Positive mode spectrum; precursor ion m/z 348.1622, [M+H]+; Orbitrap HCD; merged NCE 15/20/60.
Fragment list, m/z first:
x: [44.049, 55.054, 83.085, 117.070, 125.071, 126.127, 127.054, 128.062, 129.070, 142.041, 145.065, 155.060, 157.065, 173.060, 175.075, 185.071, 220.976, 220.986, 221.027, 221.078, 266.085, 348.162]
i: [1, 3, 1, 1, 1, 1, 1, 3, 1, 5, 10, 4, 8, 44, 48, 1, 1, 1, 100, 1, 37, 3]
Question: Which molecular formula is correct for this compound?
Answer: C19H25NO3S
Question: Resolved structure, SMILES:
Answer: CCN(C1CCCCC1)S(=O)(=O)c1ccc(OC)c2ccccc12
